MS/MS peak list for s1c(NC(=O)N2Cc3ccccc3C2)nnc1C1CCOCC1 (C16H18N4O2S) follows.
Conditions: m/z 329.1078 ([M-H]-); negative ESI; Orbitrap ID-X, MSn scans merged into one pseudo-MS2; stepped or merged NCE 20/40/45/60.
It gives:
41.014 36
41.998 78
116.051 488
186.067 999
329.109 588
